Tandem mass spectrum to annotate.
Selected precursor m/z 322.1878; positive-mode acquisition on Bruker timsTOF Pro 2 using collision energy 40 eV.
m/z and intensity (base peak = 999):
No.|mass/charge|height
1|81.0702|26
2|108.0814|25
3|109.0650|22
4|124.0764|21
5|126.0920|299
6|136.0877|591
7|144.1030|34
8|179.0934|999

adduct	[M+H]+
formula	C15H23N5O3
smiles	CN(C)c1nccc(CNC(=O)N2CCCC(CC(=O)O)C2)n1
